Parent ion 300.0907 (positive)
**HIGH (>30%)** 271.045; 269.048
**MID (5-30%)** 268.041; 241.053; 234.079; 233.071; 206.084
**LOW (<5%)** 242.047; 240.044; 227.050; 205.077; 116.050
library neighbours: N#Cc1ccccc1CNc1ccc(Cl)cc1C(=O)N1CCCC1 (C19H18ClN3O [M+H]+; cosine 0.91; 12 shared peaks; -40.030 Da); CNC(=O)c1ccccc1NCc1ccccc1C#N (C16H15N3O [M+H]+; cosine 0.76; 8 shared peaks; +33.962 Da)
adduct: [M+H]+
candidate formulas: C16H14ClN3O (+3.0 ppm), C9H16F2N3O4P (-4.1 ppm), C17H9N5O (+9.1 ppm); 37 CHNOPSFCl formulas within 10 ppm
formula: C16H14ClN3O
fragments: 269.048 C15H10ClN2O+, 268.041 C15H9ClN2O+, 241.053 C14H10ClN2+
neutral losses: CH5N (methylamine) to 269.048
smiles: CNC(=O)c1cc(Cl)ccc1NCc1ccccc1C#N
instrument: Bruker timsTOF Pro 2
collision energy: 40 eV
ccs: 166.9
